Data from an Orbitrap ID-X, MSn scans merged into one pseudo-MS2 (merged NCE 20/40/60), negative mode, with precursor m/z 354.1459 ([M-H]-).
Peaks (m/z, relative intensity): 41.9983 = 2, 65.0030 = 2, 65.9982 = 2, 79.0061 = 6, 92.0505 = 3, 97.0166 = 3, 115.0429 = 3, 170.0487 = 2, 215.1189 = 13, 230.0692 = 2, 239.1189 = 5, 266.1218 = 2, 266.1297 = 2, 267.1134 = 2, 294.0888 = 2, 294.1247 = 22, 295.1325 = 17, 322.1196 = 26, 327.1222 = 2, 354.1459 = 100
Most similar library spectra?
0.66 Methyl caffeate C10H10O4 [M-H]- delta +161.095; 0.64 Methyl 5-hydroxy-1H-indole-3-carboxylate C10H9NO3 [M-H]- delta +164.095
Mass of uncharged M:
355.1532
Formulas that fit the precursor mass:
C19H21N3O4 (-0.1 ppm), C11H23ClFN7O3 (-0.9 ppm), C13H27Cl2N5O2 (-2.8 ppm), C12H18FN9O3 (+4.3 ppm); 30 CHNOPSFCl formulas within 5 ppm
Molecular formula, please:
C19H21N3O4
Proposed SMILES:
COC(=O)Cc1cc(=O)n(-c2ccc(C(=O)N3C4CCC3CC4)cc2)[nH]1
